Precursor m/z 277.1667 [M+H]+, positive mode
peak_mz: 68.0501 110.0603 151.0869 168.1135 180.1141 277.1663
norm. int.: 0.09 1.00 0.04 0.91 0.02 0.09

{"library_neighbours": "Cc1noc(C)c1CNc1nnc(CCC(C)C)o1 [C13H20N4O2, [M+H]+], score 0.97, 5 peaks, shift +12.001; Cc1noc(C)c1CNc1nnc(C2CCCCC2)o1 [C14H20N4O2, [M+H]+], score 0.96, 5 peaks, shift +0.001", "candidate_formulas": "C14H20N4O2 (+2.9 ppm), C13H25ClN2O2 (-3.7 ppm), C13H24O6 (+7.7 ppm), C11H24N4O2S (-9.3 ppm); 9 CHNOPSFCl formulas within 10 ppm", "formula": "C14H20N4O2", "smiles": "Cc1noc(C)c1CNc1nnc(CC2CCCC2)o1", "instrument": "Bruker timsTOF Pro 2", "collision_energy": "20 eV", "ccs": "170.8"}
